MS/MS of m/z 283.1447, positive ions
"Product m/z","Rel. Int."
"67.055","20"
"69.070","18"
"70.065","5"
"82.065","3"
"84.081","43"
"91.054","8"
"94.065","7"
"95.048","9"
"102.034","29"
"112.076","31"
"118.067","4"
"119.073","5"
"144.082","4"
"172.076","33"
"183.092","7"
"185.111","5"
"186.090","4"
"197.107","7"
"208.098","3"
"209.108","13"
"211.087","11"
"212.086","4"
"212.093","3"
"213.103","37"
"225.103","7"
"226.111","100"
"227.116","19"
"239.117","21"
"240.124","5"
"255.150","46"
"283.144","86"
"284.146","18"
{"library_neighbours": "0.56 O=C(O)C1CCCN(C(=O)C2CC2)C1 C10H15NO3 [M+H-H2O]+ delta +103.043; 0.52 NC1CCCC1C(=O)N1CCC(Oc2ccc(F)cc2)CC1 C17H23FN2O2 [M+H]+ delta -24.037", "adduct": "[M+H-H2O]+", "formula": "C17H20N2O3", "precursor_ion": "C17H19N2O2+", "fragments": "255.150 C16H19N2O+; 239.117 C15H15N2O+; 226.111 C14H14N2O+; 213.103 C13H13N2O+; 172.076 C11H10NO+; 112.076 C6H10NO+; 84.081 C5H10N+; 67.055 C5H7+", "neutral_losses": "CO (carbon monoxide) to 255.150", "smiles": "Cc1cc2occ(C(=O)NCC3CCCC(=O)N3)c2cc1C", "instrument": "Bruker timsTOF Pro 2", "collision_energy": "40 eV", "ccs": "166.0"}
